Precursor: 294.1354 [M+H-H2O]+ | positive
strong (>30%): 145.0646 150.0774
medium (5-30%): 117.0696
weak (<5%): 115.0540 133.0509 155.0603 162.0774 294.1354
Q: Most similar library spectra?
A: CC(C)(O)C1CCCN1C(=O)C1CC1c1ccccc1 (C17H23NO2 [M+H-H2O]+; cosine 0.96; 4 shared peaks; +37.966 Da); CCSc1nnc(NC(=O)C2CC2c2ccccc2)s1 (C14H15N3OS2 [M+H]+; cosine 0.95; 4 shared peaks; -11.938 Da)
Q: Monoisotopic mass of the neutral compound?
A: 311.1382
Q: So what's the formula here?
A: C16H17N5O2
Q: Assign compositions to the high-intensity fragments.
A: 150.0774 C6H8N5+; 145.0646 C10H9O+; 117.0696 C9H9+
Q: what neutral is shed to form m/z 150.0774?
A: C10H8O
Q: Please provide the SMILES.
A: Cn1cnc2c(NCC3(O)CCOc4ccccc43)ncnc21
Q: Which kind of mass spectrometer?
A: Orbitrap ID-X
Q: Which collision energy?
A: NCE 45
